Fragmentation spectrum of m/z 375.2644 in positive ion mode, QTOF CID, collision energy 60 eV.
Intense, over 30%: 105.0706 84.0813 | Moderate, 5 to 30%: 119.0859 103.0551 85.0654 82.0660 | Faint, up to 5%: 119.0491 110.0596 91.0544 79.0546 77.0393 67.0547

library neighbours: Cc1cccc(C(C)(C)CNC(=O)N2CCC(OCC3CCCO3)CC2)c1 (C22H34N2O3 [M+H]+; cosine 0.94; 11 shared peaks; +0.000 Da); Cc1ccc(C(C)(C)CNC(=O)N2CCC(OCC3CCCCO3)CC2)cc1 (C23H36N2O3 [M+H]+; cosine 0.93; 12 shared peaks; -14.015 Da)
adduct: [M+H]+
formula: C22H34N2O3
diagnostic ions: 84.0813 = tetrahydropyridinium (piperidine type); 77.0393 = phenyl
smiles: Cc1ccc(C(C)(C)CNC(=O)N2CCC(OCC3CCCO3)CC2)cc1
